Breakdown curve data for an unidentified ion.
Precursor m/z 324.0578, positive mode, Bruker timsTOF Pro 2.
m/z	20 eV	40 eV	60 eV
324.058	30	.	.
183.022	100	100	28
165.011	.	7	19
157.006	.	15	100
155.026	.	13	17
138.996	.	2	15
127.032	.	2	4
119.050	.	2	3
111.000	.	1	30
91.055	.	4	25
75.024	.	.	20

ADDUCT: [M+H]+
FORMULA: C14H14ClN3O2S
SMILES: Nc1cc(C)nc(SCc2cc(Cl)c3c(c2)OCCO3)n1
